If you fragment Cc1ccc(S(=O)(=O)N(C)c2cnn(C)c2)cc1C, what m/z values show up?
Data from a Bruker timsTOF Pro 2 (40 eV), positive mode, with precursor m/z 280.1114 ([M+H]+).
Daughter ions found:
69.044,92 = C3H5N2+
83.060,155 = C4H7N2+
93.045,29 = C5H5N2+
96.056,193 = C4H6N3+
105.070,95 = C8H9+
110.071,999 = C5H8N3+
Collision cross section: 168.2
